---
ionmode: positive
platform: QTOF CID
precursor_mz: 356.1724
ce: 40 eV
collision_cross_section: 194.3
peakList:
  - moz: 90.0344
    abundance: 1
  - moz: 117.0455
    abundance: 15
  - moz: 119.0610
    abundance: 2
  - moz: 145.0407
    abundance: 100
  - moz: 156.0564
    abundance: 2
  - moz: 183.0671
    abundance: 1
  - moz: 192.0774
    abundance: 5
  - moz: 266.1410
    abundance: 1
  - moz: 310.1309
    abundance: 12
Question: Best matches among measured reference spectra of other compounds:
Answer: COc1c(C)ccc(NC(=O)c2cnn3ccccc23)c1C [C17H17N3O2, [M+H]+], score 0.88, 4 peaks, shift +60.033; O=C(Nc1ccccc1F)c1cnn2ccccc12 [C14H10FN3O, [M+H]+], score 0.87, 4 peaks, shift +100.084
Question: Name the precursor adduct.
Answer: [M+H]+
Question: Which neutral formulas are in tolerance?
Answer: C12H27Cl2N7O (-0.8 ppm), C18H21N5O3 (+1.9 ppm), C14H26FNO8 (+2.5 ppm); 46 CHNOPSFCl formulas within 10 ppm
Question: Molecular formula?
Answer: C18H21N5O3
Question: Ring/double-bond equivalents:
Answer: 11
Question: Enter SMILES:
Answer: CCCCc1nc(NC(=O)c2ccc3nccn3c2)c(C(=O)OCC)[nH]1
